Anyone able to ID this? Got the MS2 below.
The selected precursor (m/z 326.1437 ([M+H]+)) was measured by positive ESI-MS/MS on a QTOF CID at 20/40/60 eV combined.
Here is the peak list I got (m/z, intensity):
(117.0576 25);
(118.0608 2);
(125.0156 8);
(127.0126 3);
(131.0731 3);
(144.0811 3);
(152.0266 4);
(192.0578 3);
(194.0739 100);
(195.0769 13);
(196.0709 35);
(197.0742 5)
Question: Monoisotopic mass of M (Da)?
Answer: 325.1357
Question: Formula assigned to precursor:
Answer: C16H22ClFN3O+
Question: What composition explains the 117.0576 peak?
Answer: C8H7N+
Question: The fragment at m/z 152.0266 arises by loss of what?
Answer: C8H15FN2O
Question: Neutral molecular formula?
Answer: C16H21ClFN3O
Question: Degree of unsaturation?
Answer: 7
Question: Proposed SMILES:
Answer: C1C(F)CC(C(N)=O)N1Cc1c(Cl)cccc1N1CCCC1
Question: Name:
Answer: (2S,4R)-1-{[2-chloro-6-(pyrrolidin-1-yl)phenyl]methyl}-4-fluoropyrrolidine-2-carboxamide
